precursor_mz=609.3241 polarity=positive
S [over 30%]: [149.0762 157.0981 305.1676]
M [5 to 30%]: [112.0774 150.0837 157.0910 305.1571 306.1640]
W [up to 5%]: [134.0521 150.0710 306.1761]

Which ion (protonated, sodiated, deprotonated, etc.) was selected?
[2M+H]+
What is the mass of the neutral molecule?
304.1587
Based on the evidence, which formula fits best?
C17H21FN2O2
Substructure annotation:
amide; lactam; benzene ring; aryl fluoride
Structure, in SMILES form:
CN1C(=O)CCCC1C(=O)NC1CCCc2cc(F)ccc21
Instrument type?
Bruker timsTOF Pro 2
Collision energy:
40 eV
CCS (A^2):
255.1
